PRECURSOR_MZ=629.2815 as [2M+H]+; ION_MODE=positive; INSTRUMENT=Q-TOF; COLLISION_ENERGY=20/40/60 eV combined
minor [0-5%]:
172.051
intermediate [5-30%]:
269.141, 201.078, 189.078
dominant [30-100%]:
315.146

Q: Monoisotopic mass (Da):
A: 314.1379
Q: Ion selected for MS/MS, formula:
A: C32H37N8O6+
Q: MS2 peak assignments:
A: 315.146 C16H19N4O3+, 269.141 C15H17N4O+, 201.078 C10H9N4O+, 189.078 C9H9N4O+, 172.051 C9H6N3O+
Q: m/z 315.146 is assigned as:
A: C16H19N4O3+
Q: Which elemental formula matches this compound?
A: C16H18N4O3
Q: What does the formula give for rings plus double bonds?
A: 10
Q: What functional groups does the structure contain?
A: carboxylic acid; amide; benzene ring; piperidine
Q: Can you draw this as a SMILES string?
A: CC1(C(=O)O)CCN(C(=O)c2ncn(-c3ccccc3)n2)CC1
Q: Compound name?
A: 4-methyl-1-(1-phenyl-1H-1,2,4-triazole-3-carbonyl)piperidine-4-carboxylic acid
